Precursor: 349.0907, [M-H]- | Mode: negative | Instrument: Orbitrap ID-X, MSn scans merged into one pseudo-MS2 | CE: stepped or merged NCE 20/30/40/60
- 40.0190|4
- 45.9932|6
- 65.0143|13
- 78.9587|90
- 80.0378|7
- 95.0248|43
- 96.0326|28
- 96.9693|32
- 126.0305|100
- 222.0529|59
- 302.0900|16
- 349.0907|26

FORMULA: C11H19N4O7P
FRAGMENTS: 222.0529 C7H13NO5P-, 126.0305 C4H4N3O2-, 96.9693 H2O4P-, 95.0248 C4H3N2O-, 78.9587 O3P-
DIAGNOSTIC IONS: 96.9693 = dihydrogen phosphate; 78.9587 = metaphosphate
SMILES: Cc1ncc([N+](=O)[O-])n1CC(CN1CCOCC1)OP(=O)(O)O
NAME: Dextrorotation nimorazole phosphate ester
